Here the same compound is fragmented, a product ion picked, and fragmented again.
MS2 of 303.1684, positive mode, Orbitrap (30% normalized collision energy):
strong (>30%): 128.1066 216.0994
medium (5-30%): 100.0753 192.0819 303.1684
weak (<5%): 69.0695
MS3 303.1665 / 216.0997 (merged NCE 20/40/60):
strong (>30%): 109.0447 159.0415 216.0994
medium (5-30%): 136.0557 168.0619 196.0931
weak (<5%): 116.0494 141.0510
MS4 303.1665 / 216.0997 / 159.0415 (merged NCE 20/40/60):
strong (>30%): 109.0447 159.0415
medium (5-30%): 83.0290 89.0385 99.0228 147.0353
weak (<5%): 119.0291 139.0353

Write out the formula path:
C15H22F3N2O+, minus C4H9NO gives C11H13F3N+, minus C3H7N gives C8H6F3+
How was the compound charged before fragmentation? [M+H]+. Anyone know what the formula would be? C15H21F3N2O. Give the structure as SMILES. FC(F)(F)c1ccccc1CNCCCN1CCOCC1.
